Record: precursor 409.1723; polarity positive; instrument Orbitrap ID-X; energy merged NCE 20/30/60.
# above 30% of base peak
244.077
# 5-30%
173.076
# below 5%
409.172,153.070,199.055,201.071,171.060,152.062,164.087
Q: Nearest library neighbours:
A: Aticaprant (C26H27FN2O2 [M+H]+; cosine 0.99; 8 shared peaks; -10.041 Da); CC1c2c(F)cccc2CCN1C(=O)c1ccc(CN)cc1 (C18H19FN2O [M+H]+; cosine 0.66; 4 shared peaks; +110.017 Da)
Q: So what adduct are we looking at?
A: [M+H]+
Q: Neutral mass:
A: 408.1649
Q: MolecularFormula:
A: C24H22F2N2O2
Q: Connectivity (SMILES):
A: NC(=O)c1ccc(Oc2ccc(CN3CCCC3c3cccc(F)c3)cc2)c(F)c1
